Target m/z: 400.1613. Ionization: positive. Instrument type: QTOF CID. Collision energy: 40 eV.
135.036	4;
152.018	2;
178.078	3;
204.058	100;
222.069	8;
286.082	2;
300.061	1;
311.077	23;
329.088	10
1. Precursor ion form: [M+H]+
2. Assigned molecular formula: C20H22FN5OS
3. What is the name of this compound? 1-(4-fluorophenyl)-5-methyl-N-[2-(pyrrolidin-1-yl)-2-(thiophen-2-yl)ethyl]-1H-1,2,4-triazole-3-carboxamide
4. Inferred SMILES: Cc1nc(C(=O)NCC(c2cccs2)N2CCCC2)nn1-c1ccc(F)cc1
